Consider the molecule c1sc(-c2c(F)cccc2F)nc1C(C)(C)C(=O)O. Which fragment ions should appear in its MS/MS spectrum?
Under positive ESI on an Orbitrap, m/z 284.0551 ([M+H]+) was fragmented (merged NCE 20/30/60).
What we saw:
m/z 55.054 <4>; 58.995 <10>; 65.038 <36>; 70.995 <3>; 97.010 <5>; 99.026 <9>; 238.049 <100>; 284.055 <20>
